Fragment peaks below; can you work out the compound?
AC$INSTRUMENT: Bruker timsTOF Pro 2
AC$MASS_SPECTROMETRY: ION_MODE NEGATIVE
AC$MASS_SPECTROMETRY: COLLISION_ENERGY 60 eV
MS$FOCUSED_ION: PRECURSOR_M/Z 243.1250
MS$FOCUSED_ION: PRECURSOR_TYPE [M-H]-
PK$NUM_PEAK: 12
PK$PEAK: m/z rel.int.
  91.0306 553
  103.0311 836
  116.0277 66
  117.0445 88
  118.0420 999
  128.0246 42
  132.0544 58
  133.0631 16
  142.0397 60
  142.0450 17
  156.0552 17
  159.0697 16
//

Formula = C13H16N4O
Smiles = CCC(=O)N1CCC(Nc2ccc(C#N)nc2)C1
